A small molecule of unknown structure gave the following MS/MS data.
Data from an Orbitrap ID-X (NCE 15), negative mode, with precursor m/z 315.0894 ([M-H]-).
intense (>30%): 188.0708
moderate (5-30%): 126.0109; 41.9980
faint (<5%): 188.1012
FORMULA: C17H17ClN2O2
SMILES: c1cccc(NC(=O)NCC2(O)CCc3ccccc32)c1Cl
